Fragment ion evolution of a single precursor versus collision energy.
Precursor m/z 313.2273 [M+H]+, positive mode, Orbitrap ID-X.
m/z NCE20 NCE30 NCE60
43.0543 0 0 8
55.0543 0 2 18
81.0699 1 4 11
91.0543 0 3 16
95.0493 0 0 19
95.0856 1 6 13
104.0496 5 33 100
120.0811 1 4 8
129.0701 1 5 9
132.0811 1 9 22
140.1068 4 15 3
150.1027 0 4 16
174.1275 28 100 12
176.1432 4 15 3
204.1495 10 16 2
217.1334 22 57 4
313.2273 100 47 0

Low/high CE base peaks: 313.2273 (C20H29N2O+) / 104.0496 (C7H6N+).
formula	C20H28N2O
smiles	CCCCCC(=NNC(=O)C1C2CCCCC21)c1ccccc1
